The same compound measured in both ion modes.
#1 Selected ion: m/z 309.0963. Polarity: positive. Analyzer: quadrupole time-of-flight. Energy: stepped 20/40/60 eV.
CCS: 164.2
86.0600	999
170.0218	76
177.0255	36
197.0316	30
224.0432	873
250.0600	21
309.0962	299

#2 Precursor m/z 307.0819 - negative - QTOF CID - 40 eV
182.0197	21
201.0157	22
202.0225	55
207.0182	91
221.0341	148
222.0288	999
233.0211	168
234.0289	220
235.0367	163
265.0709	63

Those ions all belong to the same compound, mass 308.0890 from 309.0963 as [M+H]+, 308.0892 from 307.0819 as [M-H]-.
Assigned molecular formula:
C14H11F3N4O
Can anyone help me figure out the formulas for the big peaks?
from the [M-H]- precursor, 265.0709 C12H8F3N4-, 234.0289 C11H3F3N3-, 222.0288 C10H3F3N3-, 221.0341 C11H4F3N2-, 207.0182 C10H2F3N2-
Proposed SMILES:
CC(=O)NCCNc1c(C#N)cnc2c(F)c(F)c(F)cc12
